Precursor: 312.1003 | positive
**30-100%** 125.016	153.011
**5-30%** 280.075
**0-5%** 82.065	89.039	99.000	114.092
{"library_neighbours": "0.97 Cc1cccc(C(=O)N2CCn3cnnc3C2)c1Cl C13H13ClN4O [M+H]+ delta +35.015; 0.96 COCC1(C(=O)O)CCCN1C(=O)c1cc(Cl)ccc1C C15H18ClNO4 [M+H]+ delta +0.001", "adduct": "[M+H]+", "formula": "C15H18ClNO4", "precursor_ion": "C15H19ClNO4+", "fragments": "280.075 C14H15ClNO3+, 153.011 C8H6ClO+, 125.016 C7H6Cl+, 114.092 C6H12NO+", "neutral_losses": "CH4O (methanol) to 280.075", "groups": "carboxylic acid, amide, methoxy, benzene ring, pyrrolidine, aryl chloride", "smiles": "COCC1(C(=O)O)CCCN1C(=O)c1cccc(Cl)c1C", "name": "1-(3-chloro-2-methylbenzoyl)-2-(methoxymethyl)pyrrolidine-2-carboxylic acid", "instrument": "Bruker timsTOF Pro 2", "collision_energy": "40 eV", "ccs": "165.8"}
